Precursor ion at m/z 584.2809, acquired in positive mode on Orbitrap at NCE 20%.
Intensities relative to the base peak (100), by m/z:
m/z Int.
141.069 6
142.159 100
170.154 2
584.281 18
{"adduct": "[M+H]+", "candidate_formulas": "C20H42Cl2F3N9O3 (-0.6 ppm), C33H43Cl2N3O2 (+0.7 ppm), C24H47ClF4N3O2PS (-2.6 ppm), C28H40ClF6N3O (-4.8 ppm); 195 CHNOPSFCl formulas within 5 ppm", "formula": "C33H43Cl2N3O2", "fragments": "142.159 C9H20N+, 141.069 C11H9+", "rdbe": "13", "smiles": "C1CN(CC(OCc2ccc3ccccc3c2)c2ccc(Cl)cc2Cl)CCN1C(=O)CN(CC(C)C)CC(C)C"}
